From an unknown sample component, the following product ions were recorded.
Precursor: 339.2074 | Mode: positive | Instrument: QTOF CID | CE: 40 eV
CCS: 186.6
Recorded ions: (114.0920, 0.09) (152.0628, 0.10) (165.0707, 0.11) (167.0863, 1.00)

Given [M+H]+, one obtains M = 339.2074 - 1.0073 = 338.2001 Da.
10 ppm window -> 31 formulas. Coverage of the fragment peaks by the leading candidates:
C21H26N2O2 +2.1 ppm, 100%
C11H24F2N8O2 +3.2 ppm, 92%
C26H26 -9.8 ppm, 93%
C17H22N8 +10.0 ppm, 93%
Under C21H26N2O2, m/z 114.0920 reads as C6H12NO+; under C26H26 it has no valid formula.
The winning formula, C21H26N2O2, shows a +2.1 ppm deviation and RDBE 10.
Consistent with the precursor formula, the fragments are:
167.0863 C13H11+, loss of C8H16N2O2
165.0707 C13H9+, loss of C8H18N2O2
114.0920 C6H12NO+, loss of C15H15NO
Solution: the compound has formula C21H26N2O2 and SMILES CN(C(=O)CN1CCCC(O)C1)C(c1ccccc1)c1ccccc1.
